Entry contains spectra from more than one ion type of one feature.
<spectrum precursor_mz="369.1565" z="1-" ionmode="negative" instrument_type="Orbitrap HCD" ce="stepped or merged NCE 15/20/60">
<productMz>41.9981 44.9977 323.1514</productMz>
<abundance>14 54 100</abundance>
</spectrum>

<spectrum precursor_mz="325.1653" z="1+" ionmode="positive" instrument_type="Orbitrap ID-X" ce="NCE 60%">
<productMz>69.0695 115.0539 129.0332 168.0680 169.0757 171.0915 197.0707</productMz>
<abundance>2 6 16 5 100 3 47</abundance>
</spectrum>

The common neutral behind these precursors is 324.1583 from 369.1565 as [M+HCOO]-, 324.1580 from 325.1653 as [M+H]+.
Formula	C18H20N4O2
Fragments	from the [M+HCOO]- precursor, 323.1514 C18H19N4O2-; 41.9981 CNO-
Smiles	Cc1ccc(-c2ccc(C(=O)NC3CCC(C(N)=O)C3)cc2)nn1
Name	rac-N-[(1R,3S)-3-carbamoylcyclopentyl]-4-(6-methylpyridazin-3-yl)benzamide
